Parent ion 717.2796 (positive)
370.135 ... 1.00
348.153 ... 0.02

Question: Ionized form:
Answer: [2M+Na]+
Question: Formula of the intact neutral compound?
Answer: C18H19F2N3O2
Question: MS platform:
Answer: Bruker timsTOF Pro 2
Question: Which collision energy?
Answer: 20 eV
Question: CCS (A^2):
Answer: 258.2
